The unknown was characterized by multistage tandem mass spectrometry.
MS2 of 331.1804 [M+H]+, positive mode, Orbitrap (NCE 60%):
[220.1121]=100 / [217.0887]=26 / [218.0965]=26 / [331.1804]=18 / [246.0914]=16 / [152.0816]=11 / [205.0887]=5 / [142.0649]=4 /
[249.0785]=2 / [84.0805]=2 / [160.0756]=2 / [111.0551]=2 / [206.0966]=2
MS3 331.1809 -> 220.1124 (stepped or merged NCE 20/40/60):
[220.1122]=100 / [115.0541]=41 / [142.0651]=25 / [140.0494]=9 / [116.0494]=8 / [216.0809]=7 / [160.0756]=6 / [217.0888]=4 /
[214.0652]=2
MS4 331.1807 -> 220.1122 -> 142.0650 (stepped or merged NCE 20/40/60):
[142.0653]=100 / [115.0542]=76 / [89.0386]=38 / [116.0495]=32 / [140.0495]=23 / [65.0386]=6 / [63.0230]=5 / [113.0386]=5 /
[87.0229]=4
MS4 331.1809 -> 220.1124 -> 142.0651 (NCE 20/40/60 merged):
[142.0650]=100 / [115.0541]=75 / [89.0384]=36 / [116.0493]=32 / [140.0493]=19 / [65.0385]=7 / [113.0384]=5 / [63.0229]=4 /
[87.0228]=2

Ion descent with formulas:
C22H23N2O+ -(C6H9NO)-> C16H14N+ -(C6H6)-> C10H8N+
C22H23N2O+ -(C6H9NO)-> C16H14N+ -(C6H6)-> C10H8N+
Which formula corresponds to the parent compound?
C22H22N2O
What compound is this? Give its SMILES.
c1(-c2ccccc2)nc2ccccc2c(C(=O)N2CCCCC2)c1C
